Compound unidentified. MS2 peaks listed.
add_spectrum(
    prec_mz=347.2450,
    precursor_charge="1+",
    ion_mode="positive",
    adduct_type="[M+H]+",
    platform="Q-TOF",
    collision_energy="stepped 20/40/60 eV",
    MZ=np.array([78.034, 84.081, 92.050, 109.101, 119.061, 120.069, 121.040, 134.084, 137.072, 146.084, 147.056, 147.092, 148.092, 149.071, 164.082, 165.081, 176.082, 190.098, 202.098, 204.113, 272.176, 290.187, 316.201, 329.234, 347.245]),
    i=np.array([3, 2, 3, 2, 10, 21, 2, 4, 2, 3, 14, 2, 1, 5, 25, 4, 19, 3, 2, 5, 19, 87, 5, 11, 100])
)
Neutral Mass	346.2369
Fragments	329.234 C19H29N4O+, 290.187 C16H24N3O2+, 272.176 C16H22N3O+, 176.082 C9H10N3O+, 164.082 C8H10N3O+, 147.056 C8H7N2O+, 120.069 C7H8N2+, 119.061 C7H7N2+
Formula	C19H30N4O2
Smiles	CN1CCN(c2cc(C(=O)NCCC3CCCCC3O)ccn2)CC1
